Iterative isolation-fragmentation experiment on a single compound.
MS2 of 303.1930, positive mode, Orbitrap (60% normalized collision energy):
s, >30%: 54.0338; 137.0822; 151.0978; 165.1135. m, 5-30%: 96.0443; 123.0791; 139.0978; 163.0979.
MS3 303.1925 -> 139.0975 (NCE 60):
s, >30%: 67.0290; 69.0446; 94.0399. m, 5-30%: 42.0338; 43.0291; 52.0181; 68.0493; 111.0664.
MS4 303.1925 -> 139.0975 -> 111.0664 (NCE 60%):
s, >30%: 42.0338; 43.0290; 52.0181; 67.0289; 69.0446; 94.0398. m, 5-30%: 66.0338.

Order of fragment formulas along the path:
C15H23N6O+ -(C9H12N2O)-> C6H11N4+ -(C2H4)-> C4H7N4+
{"adduct": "[M+H]+", "formula": "C15H22N6O", "smiles": "CCNc1nccc(N2CCN(Cc3cnoc3C)CC2)n1"}
